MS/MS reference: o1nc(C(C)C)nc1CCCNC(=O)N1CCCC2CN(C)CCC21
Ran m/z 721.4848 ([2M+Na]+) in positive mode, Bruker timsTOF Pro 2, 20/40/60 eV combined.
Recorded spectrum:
* 177.136   91
* 218.094   41
* 372.237   1000
